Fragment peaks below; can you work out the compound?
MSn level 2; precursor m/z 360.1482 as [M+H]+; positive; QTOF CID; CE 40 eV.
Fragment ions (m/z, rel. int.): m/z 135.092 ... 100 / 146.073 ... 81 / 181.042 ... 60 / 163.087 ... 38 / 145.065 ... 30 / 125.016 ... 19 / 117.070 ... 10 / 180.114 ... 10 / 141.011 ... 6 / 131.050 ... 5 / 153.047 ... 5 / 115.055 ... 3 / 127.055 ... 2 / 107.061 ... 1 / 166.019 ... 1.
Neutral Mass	359.1401
Formula	C19H22ClN3O2
Rdbe	10
Groups	amide, benzene ring, pyrazole, aryl chloride
Smiles	O=C(Cc1n[nH]c2c1CCCC2)NC1CCCOc2c(Cl)cccc21
